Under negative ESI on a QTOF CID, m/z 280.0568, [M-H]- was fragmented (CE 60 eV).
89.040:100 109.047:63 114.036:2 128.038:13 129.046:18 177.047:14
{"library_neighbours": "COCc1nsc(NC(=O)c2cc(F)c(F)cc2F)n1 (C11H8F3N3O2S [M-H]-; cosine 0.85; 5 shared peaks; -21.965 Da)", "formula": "C12H12FN3O2S", "precursor_ion": "C12H11FN3O2S-", "smiles": "COCc1nsc(NC(=O)c2cc(C)ccc2F)n1", "name": "2-fluoro-N-[3-(methoxymethyl)-1,2,4-thiadiazol-5-yl]-5-methylbenzamide"}
